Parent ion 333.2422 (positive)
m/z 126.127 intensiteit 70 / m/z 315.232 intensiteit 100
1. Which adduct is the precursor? [M+H-2H2O]+
2. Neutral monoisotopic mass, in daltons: 368.2563
3. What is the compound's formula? C21H36O5
4. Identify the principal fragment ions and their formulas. 315.232 C21H31O2+
5. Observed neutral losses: H2O (water) to 315.232
6. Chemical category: Eicosanoids
7. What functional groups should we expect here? carboxylic acid; alcohol
8. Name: Carboprost
9. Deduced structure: CCCCCC(C)(O)C=CC1C(O)CC(O)C1CC=CCCCC(=O)O
10. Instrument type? Orbitrap ID-X
11. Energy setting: stepped or merged NCE 20/30/60
